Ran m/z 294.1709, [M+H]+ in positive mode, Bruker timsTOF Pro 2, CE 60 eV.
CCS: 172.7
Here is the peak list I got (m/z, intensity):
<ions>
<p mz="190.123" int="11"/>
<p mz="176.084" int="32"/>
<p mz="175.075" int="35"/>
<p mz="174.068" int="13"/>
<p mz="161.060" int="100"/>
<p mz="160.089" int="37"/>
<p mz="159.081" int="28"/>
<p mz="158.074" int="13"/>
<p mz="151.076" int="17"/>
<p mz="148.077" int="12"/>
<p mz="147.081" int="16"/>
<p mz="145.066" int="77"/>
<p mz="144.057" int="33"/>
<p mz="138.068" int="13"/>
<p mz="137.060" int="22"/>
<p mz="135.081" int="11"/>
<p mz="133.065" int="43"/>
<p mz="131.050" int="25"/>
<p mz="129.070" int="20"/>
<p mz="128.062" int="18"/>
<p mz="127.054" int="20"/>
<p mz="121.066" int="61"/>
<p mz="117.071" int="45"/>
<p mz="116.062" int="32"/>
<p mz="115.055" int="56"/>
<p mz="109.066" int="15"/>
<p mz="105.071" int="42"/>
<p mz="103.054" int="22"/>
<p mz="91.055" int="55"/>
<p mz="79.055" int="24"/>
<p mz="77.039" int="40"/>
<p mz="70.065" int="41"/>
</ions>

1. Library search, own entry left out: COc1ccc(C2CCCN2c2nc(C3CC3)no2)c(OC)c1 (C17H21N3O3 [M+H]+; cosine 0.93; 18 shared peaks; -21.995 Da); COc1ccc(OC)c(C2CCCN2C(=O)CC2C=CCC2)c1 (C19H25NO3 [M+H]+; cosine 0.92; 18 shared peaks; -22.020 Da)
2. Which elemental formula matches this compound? C16H23NO4
3. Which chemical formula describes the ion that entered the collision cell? C16H24NO4+
4. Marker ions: 91.055 = benzyl/tropylium; 77.039 = phenyl; 70.065 = pyrrolinium (proline/pyrrolidine immonium)
5. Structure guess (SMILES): COc1cc(OC)cc(C2CCN(C(=O)C(C)(C)O)C2)c1
